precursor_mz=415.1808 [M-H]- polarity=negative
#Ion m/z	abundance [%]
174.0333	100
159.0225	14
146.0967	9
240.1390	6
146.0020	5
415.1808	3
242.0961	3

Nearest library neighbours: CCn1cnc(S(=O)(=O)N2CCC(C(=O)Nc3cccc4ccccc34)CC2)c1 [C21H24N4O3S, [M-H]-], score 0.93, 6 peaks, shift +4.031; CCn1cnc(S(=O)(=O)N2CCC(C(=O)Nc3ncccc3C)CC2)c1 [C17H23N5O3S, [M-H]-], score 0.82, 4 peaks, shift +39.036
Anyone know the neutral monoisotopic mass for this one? 416.1882
Molecular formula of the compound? C21H28N4O3S
Connectivity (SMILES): CCn1cnc(S(=O)(=O)N2CCC(C(=O)Nc3cccc4c3CCCC4)CC2)c1
Instrument: Orbitrap ID-X
Energy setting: NCE 45%
